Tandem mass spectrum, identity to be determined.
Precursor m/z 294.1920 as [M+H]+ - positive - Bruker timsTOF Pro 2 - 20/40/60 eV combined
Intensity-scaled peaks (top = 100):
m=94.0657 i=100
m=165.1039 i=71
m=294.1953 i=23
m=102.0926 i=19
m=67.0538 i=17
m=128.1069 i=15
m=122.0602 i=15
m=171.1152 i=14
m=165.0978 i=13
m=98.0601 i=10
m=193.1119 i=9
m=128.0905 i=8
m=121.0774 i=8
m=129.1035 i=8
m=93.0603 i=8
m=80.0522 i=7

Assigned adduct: [M+H]+. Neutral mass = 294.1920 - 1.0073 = 293.1847 Da.
Against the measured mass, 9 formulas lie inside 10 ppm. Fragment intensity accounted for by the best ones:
C9H24ClN9 +1.4 ppm, 40%
C14H23N5O2 -1.5 ppm, 89%
C12H22F3N5 +6.8 ppm, 51%
The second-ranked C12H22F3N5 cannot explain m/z 165.1039, whereas C14H23N5O2 assigns it as C9H13N2O+.
The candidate C14H23N5O2 wins on explained fragment intensity; error -1.5 ppm, RDBE 6.
Fragment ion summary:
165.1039 C9H13N2O+, loss of C5H11N3O
128.1069 C7H14NO+, loss of C7H10N4O
102.0926 C5H12NO+, loss of C9H12N4O
94.0657 C6H8N+, loss of C8H16N4O2
67.0538 C5H7+, loss of C9H17N5O2
Suggested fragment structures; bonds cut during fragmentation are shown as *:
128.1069 *CCN1CCCOCC1
102.0926 *N1CCCOCC1
Formula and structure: C14H23N5O2; c12nn[nH]c1CCC(C(=O)NCCN1CCCOCC1)C2
